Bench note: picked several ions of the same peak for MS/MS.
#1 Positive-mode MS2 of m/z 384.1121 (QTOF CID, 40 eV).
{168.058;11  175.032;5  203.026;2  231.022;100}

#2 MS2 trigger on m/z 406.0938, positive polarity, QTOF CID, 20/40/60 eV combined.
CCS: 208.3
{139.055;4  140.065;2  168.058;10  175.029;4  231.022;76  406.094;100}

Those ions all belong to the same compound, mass 383.1048 from 384.1121 as [M+H]+, 383.1046 from 406.0938 as [M+Na]+.
{"formula": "C20H18ClN3O3", "fragments": "from the [M+H]+ precursor, 231.022 C13H8ClO2+; 175.032 C11H8Cl+", "smiles": "O=C(c1ccc(Oc2cccc(Cl)c2)cc1)N1CCCCC1c1ncon1"}
